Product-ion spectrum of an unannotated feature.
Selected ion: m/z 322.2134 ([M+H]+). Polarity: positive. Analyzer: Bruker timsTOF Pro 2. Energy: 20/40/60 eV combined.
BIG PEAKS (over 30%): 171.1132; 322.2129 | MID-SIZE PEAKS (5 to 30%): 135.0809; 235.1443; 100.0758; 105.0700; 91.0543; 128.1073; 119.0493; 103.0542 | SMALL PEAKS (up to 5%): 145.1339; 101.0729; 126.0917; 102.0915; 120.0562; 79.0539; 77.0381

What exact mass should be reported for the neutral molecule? 321.2052. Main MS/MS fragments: 235.1443 C13H19N2O2+, 171.1132 C8H15N2O2+, 135.0809 C9H11O+, 128.1073 C7H14NO+, 119.0493 C8H7O+, 105.0700 C8H9+, 100.0758 C5H10NO+, 91.0543 C7H7+. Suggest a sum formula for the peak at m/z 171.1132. C8H15N2O2+. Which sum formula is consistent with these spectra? C17H27N3O3. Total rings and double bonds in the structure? 6. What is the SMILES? C1COCCN1CCCNC(=O)NCc1ccc(COC)cc1.
